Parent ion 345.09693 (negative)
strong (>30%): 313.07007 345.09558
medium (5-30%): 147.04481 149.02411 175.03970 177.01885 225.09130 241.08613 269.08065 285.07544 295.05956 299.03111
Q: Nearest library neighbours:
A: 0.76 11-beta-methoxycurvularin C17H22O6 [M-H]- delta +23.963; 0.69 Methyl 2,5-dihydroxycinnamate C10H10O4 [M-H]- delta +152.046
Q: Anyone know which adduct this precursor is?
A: [M-H]-
Q: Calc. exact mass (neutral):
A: 346.1053
Q: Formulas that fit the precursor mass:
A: C17H13F3N4O (+0.2 ppm), C18H18O7 (-3.0 ppm), C13H22Cl2F2N2O2 (+4.5 ppm), C14H14N6O5 (+4.7 ppm); 47 CHNOPSFCl formulas within 5 ppm
Q: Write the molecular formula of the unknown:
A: C18H18O7
Q: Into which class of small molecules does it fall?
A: Organic oxygen compounds > Organooxygen compounds > Ethers
Q: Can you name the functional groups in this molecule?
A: lactone; phenol; methoxy; benzene ring
Q: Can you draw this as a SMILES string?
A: COCc1c(O)cc(C)cc1Oc1c(C)c2c(c(O)c1O)C(=O)OC2
Q: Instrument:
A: Orbitrap ID-X
Q: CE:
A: NCE 20/30/60 merged
